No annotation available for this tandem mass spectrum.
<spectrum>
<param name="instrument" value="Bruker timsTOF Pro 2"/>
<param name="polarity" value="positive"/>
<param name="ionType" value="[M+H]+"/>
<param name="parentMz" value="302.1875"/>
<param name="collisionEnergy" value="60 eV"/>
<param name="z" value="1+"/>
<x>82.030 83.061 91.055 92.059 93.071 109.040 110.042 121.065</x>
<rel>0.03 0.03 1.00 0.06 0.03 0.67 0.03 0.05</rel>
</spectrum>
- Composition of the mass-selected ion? C17H24N3O2+
- Main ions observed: 121.065 C8H9O+; 109.040 C5H5N2O+; 91.055 C7H7+
- Write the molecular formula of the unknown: C17H23N3O2
- Elucidated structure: COc1ccccc1CC(NC(=O)c1cnn(C)c1)C(C)C
